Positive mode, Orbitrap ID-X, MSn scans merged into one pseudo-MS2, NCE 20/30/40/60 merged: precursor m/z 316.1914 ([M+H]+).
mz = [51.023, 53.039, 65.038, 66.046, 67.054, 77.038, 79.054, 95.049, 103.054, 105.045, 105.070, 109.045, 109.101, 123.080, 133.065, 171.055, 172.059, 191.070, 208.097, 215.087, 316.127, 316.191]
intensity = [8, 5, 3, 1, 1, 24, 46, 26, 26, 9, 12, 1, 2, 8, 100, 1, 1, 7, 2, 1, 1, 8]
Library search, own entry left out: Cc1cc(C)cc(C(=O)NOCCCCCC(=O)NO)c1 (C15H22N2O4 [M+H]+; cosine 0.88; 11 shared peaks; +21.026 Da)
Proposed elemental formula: C19H25NO3
Top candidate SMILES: CCc1ccc(C(=O)OCC(=O)NCCC2=CCCCC2)cc1
